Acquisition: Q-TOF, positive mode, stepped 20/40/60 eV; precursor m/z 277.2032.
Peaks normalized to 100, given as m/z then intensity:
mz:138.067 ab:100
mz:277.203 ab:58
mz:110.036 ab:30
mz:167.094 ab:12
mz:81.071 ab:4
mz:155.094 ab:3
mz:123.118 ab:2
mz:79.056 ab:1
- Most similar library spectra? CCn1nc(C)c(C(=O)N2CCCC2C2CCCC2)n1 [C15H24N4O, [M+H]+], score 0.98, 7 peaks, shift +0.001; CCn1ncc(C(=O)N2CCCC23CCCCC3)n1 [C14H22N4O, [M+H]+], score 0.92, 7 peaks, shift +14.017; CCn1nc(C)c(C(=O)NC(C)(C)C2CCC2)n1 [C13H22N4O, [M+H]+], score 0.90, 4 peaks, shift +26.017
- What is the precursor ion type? [M+H]+
- Candidate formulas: C12H25FN4O2 (-0.8 ppm), C15H24N4O (+3.3 ppm), C14H28O5 (+8.1 ppm); 8 CHNOPSFCl formulas within 10 ppm
- Chemical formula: C15H24N4O
- What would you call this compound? 6-(2-ethyl-5-methyl-2H-1,2,3-triazole-4-carbonyl)-9-methyl-6-azaspiro[3.5]nonane
- Identify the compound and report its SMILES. CCn1nc(C)c(C(=O)N2CCC(C)C3(CCC3)C2)n1
